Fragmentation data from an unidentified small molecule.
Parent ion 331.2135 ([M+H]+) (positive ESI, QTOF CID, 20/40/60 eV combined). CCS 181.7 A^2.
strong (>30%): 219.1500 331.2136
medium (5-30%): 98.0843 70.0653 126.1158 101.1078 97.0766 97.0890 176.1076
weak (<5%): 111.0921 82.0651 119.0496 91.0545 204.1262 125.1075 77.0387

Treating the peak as [M+H]+ leaves a neutral of 331.2135 - 1.0073 = 330.2062 Da.
Formula: C18H26N4O2, +2.0 ppm, RDBE 8 (one of 19 candidates at 10 ppm).
Interpreting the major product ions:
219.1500 C13H19N2O+, loss of C5H8N2O
126.1158 C7H14N2+, loss of C11H13N2O2
101.1078 C5H13N2+, loss of C13H14N2O2
98.0843 C5H10N2+, loss of C13H17N2O2
97.0890 C6H11N+, loss of C12H16N3O2
97.0766 C5H9N2+, loss of C13H18N2O2
70.0653 C4H8N+, loss of C14H19N3O2
Proposed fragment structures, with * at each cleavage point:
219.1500 *CN1CCN(CCOc2ccccc2)CC1
126.1158 *CCN1CCN(C*)CC1
It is 1-(2-phenoxyethyl)-4-{[5-(propan-2-yl)-1,3,4-oxadiazol-2-yl]methyl}piperazine, C18H26N4O2; SMILES string CC(C)c1nnc(CN2CCN(CCOc3ccccc3)CC2)o1.
